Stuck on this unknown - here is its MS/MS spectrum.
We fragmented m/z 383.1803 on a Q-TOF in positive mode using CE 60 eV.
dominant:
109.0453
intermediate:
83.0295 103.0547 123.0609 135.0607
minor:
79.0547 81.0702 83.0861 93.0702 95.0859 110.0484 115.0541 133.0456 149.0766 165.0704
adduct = [M+H]+
neutral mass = 382.1726
precursor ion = C19H28FN2O3S+
diagnostic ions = 109.0453 = fluorobenzyl
formula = C19H27FN2O3S
smiles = CS(=O)(=O)NC1CCN(C(=O)C2(Cc3cccc(F)c3)CCCCC2)C1
